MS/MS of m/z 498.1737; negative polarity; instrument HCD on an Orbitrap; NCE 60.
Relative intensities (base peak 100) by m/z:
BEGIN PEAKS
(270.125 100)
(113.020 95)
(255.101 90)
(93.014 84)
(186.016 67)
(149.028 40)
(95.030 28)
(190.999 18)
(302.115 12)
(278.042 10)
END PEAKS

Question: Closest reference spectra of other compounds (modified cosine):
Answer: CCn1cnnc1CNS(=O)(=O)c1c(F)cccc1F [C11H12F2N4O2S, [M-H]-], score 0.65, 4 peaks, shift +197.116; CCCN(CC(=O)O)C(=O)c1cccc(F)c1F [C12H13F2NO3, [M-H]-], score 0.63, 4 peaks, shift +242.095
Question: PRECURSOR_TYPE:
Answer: [M-H]-
Question: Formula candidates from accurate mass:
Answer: C27H27F2NO6 (+0.7 ppm), C20H27F2N7O4S (-0.7 ppm), C17H36F2NO9PS (-1.3 ppm), C24H35Cl2N3O2S (-3.5 ppm), C17H26ClF4N9O2 (-4.9 ppm); 156 CHNOPSFCl formulas within 5 ppm
Question: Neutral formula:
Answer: C27H27F2NO6
Question: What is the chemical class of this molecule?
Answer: Carboxylic acids and derivatives / Amino acids, peptides, and analogues
Question: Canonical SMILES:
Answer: CCOCc1cc(OC)c(-c2ccc(CC(NC(=O)c3c(F)cccc3F)C(=O)O)cc2)c(OC)c1
Question: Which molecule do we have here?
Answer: Firategrast
